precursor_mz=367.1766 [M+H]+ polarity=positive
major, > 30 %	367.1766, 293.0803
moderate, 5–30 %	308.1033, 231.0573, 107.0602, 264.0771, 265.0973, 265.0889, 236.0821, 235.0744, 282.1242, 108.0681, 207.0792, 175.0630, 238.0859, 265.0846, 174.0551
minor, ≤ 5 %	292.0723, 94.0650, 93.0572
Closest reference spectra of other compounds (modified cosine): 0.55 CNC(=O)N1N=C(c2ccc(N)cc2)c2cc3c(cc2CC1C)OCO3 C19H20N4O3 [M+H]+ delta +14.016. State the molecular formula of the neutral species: C20H22N4O3. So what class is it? Diazanaphthalenes / Benzodiazines. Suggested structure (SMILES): CCCNC(=O)N1N=C(c2ccc(N)cc2)c2cc3c(cc2C1C)OCO3. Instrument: Orbitrap ID-X, MSn scans merged into one pseudo-MS2. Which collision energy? NCE 15/20/40/45/60 merged.
